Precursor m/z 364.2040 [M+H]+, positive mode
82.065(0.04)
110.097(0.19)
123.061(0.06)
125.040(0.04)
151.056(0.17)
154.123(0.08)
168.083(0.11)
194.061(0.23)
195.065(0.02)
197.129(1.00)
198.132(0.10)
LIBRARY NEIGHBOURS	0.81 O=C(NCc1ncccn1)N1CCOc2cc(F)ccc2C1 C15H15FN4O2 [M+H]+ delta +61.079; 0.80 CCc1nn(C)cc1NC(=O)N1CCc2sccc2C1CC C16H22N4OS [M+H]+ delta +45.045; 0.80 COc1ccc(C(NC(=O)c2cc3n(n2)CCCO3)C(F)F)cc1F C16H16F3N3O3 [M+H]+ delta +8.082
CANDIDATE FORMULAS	C19H26FN3O3 (+2.5 ppm), C14H29N5O4S (+7.4 ppm), C16H28ClF2N5 (-9.4 ppm); 42 CHNOPSFCl formulas within 10 ppm
FORMULA	C19H26FN3O3
PRECURSOR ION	C19H27FN3O3+
FRAGMENTS	197.129 C10H17N2O2+; 194.061 C10H9FNO2+; 168.083 C9H11FNO+; 154.123 C9H16NO+; 151.056 C9H8FO+; 125.040 C7H6FO+; 123.061 C8H8F+; 110.097 C7H12N+
GROUPS	secondary amine, urea, benzene ring, piperidine, aryl fluoride
SMILES	C1COc2cc(F)ccc2CN1C(=O)NC1CCOC1C1CCNCC1
INSTRUMENT	Bruker timsTOF Pro 2
COLLISION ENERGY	40 eV
CCS	180.2
